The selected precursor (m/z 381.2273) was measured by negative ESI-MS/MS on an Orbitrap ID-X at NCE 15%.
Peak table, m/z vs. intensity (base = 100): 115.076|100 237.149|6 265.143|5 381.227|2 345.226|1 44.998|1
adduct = [M-H]-
precursor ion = C21H33O6-
formula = C21H34O6
class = Organoheterocyclic compounds > Naphthofurans
name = (1,9,9b-trihydroxy-6,6,9a-trimethyl-3,5,5a,7,8,9-hexahydro-1H-benzo[e][2]benzofuran-5-yl) hexanoate
smiles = CCCCCC(=O)OC1C=C2COC(O)C2(O)C2(C)C(O)CCC(C)(C)C12
